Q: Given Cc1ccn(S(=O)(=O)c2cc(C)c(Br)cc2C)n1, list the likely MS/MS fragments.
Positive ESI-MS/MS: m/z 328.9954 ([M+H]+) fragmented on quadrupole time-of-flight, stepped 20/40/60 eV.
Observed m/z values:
LARGE [above 30% of base peak] | 78.046 / 103.054 [C8H7+] / 104.062 [C8H8+] / 182.981 [C8H8Br+]
MEDIUM [5-30%] | 77.039 [C6H5+] / 246.943 [C8H8BrO2S+]
CCS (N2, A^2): 161.9
